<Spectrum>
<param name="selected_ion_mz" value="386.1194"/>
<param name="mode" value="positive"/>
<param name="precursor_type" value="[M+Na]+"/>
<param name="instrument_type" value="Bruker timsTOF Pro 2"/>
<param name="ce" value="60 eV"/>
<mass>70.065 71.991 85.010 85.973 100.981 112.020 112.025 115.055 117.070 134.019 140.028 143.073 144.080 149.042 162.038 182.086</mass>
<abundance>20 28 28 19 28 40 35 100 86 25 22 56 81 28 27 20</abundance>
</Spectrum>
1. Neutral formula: C20H15F2N5
2. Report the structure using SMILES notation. Fc1ccccc1-c1nnc2ccc(N3CCc4c(F)cccc4C3)nn12
